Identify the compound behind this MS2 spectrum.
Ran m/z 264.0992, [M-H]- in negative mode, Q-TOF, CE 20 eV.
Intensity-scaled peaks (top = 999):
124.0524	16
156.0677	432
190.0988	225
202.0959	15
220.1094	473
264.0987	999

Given [M-H]-, one obtains M = 264.0992 + 1.0073 = 265.1065 Da.
Candidates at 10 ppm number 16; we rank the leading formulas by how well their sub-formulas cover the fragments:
C12H15N3O4 +0.8 ppm, 100%
C9H16FN3O5 -3.5 ppm, 100%
C7H16ClN7O2 +4.1 ppm, 99%
C10H20NO5P -5.4 ppm, 99%
C11H20ClNO4 -6.1 ppm, 99%
Tie-break: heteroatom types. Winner C12H15N3O4 (+0.8 ppm, RDBE 7); runner-up C9H16FN3O5 needs more element kinds.
Identify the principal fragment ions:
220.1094 C11H14N3O2-, loss of carbon dioxide (CO2)
190.0988 C10H12N3O-, loss of C2H2O3
156.0677 C7H10NO3-, loss of C5H4N2O
Fragment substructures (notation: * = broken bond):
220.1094 *C12COCC1CN(C(=O)c1nc[nH]c1C)C2
156.0677 *N1CC2COCC2(C(=O)O)C1
Everything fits Cc1[nH]cnc1C(=O)N1CC2COCC2(C(=O)O)C1, a C12H15N3O4 molecule.
